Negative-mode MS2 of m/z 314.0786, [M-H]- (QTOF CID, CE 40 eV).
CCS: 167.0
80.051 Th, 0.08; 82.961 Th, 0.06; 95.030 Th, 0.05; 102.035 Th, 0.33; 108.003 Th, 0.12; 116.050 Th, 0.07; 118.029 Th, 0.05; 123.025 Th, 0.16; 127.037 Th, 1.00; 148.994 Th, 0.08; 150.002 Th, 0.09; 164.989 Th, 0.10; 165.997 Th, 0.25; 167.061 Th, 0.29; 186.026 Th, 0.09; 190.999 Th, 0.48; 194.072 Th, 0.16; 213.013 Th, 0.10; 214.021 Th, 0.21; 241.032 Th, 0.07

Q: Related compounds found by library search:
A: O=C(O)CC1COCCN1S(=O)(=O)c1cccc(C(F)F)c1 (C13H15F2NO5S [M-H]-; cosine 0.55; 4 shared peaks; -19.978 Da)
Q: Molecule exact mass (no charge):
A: 315.0853
Q: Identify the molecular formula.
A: C13H15F2N3O2S
Q: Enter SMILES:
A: Cn1cc(CCNS(=O)(=O)c2ccccc2C(F)F)cn1
